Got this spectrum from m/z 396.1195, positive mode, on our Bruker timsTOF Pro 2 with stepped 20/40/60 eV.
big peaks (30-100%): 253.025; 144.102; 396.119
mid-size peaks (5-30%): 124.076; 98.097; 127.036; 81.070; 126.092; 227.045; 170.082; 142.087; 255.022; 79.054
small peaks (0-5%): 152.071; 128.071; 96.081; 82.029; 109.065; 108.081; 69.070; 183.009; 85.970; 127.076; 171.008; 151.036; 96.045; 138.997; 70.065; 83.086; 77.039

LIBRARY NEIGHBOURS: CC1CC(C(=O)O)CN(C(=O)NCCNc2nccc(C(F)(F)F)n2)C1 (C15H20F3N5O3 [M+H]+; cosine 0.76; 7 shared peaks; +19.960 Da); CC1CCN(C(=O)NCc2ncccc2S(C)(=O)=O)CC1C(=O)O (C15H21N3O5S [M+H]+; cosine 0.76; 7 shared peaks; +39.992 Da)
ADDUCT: [M+H]+
NEUTRAL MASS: 395.1115
CANDIDATE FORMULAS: C18H19F2N3O3S (+1.8 ppm), C21H13N7O2 (-2.1 ppm), C15H24Cl2FN5S (+2.2 ppm), C16H16F3N7S (-4.5 ppm), C13H22N3O9P (+7.2 ppm); 157 CHNOPSFCl formulas within 10 ppm
FORMULA: C18H19F2N3O3S
SMILES: CC1CN(C(=O)Nc2ncc(Cc3ccc(F)c(F)c3)s2)CCC1C(=O)O
